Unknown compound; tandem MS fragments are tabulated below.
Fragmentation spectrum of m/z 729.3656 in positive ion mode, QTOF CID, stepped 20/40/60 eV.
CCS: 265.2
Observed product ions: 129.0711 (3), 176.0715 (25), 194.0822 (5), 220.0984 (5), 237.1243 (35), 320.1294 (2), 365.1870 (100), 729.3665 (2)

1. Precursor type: [2M+H]+
2. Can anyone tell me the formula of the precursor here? C44H49N4O6+
3. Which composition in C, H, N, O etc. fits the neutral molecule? C22H24N2O3
4. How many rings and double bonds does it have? 12
5. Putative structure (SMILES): CN(C)C(=O)c1cccc(C(=O)N2CCOC3(CCc4ccccc43)C2)c1
